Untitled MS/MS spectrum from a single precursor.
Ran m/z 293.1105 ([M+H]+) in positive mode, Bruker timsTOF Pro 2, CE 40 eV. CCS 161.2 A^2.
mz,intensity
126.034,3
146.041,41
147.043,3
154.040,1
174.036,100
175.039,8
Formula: C15H14F2N2O2
Smiles: O=C(c1cc(F)cc2cccnc12)N1CCOC(CF)C1
